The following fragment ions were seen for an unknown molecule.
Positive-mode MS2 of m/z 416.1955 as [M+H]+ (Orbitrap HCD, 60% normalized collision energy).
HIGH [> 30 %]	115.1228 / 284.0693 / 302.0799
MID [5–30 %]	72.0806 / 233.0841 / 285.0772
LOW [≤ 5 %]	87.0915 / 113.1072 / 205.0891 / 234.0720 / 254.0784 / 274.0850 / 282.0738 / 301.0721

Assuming [M+H]+, what neutral mass results? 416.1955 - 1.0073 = 415.1882 Da.
Accurate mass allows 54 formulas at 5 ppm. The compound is C23H24F3N3O (+2.6 ppm, 12 rings plus double bonds).
How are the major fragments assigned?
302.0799 C17H11F3NO+, loss of C6H14N2
301.0721 C17H10F3NO+, loss of C6H15N2
285.0772 C17H10F3N+, loss of C6H15N2O
284.0693 C17H9F3N+, loss of C6H16N2O
282.0738 C17H10F2NO+, loss of C6H15FN2
233.0841 C16H11NO+, loss of C7H14F3N2
115.1228 C6H15N2+, loss of C17H10F3NO
87.0915 C4H11N2+, loss of C19H14F3NO
72.0806 C4H10N+, loss of C19H15F3N2O
Assigned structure N1(C(c2ccc(C(F)(F)F)cc2)c2ccc3cccnc3c2O)CCN(CC)CC1; molecular formula C23H24F3N3O.
